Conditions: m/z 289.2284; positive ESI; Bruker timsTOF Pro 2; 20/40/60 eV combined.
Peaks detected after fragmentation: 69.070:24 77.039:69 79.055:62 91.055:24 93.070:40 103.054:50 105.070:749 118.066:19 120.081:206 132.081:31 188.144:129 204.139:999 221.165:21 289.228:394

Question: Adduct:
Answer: [M+H]+
Question: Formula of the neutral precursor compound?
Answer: C18H28N2O
Question: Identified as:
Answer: 1-[(2-{[(1-cyclopropylethyl)amino]methyl}phenyl)methyl]piperidin-4-ol
Question: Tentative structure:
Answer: C1CN(Cc2ccccc2CNC(C)C2CC2)CCC1O
